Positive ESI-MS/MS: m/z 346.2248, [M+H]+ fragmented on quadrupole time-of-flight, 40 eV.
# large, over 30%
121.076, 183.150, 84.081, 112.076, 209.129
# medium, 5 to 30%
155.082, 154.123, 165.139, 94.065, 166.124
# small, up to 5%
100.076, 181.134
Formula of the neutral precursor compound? C18H27N5O2. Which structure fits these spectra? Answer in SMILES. C1CCC(C(=O)NCC2CC2)CN1C(=O)NC1CCCc2cn[nH]c21. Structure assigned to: N3-(cyclopropylmethyl)-N1-(4,5,6,7-tetrahydro-1H-indazol-7-yl)piperidine-1,3-dicarboxamide.
